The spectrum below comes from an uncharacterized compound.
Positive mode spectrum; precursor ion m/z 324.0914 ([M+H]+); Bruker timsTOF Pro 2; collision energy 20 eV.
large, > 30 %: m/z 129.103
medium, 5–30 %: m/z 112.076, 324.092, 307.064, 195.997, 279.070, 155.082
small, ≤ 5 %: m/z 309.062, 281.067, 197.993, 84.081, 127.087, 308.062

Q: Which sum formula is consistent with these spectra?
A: C15H15ClFN3O2
Q: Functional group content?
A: amide, benzene ring, indole, piperidine, aryl fluoride, aryl chloride
Q: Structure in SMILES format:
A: NC(=O)C1CCN(C(=O)c2[nH]c3ccc(F)cc3c2Cl)CC1
Q: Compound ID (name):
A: 1-(3-chloro-5-fluoro-1H-indole-2-carbonyl)piperidine-4-carboxamide
